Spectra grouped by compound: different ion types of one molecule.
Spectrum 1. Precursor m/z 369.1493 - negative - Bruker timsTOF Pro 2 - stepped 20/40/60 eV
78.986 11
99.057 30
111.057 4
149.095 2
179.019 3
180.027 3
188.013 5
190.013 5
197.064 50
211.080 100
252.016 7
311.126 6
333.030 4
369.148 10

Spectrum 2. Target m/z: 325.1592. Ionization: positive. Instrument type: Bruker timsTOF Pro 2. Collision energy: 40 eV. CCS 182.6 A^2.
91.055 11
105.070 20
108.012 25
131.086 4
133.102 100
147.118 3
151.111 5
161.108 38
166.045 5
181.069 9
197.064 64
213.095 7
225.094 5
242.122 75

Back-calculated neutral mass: 324.1511 from 369.1493 as [M+HCOO]-; 324.1519 from 325.1592 as [M+H]+.
Formula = C16H24N2O3S
Fragments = from the [M+HCOO]- precursor, 211.080 C11H15O2S-; 197.064 C10H13O2S-; 111.057 C5H7N2O-; 99.057 C4H7N2O-; 78.986 CH3O2S-
Smiles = C=CCNC(=O)NCCS(=O)(=O)c1ccc(C(C)(C)C)cc1
